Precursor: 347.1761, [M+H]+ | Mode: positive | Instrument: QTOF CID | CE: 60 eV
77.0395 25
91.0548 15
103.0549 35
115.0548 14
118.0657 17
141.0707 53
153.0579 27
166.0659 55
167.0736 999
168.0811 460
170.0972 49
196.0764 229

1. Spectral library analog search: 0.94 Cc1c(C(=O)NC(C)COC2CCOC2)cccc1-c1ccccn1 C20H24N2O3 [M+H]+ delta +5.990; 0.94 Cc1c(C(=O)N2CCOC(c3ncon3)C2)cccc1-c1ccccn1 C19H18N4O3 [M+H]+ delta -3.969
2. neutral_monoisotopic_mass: 346.1681
3. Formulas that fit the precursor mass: C22H22N2O2 (+2.0 ppm), C10H26N4O9 (-3.3 ppm), C17H23ClN6 (+4.5 ppm), C19H26N2O2S (-7.7 ppm), C12H26N8S2 (-9.7 ppm); 56 CHNOPSFCl formulas within 10 ppm
4. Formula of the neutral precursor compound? C22H22N2O2
5. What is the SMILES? COC(C)c1cccc(NC(=O)c2cccc(-c3ccccn3)c2C)c1
